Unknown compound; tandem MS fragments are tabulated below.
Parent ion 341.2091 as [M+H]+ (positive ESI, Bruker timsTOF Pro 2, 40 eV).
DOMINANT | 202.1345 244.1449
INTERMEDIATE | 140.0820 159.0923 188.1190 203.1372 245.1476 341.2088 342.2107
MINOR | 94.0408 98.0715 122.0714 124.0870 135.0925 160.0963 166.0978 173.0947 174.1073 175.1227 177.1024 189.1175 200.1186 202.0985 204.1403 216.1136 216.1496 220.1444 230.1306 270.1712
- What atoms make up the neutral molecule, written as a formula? C18H24N6O
- Structure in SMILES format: CCn1cnnc1C1CN(c2nc(C3CC3)nc3c2CCC3)CCO1
- Molecule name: 4-{2-cyclopropyl-5H,6H,7H-cyclopenta[d]pyrimidin-4-yl}-2-(4-ethyl-4H-1,2,4-triazol-3-yl)morpholine
